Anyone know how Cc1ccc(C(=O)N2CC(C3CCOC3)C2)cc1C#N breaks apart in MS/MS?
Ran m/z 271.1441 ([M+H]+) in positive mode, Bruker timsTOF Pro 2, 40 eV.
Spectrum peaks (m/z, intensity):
strong (>30%): 116.0499 [C8H6N+] 144.0450 [C9H6NO+]
medium (5-30%): 89.0389 [C7H5+]
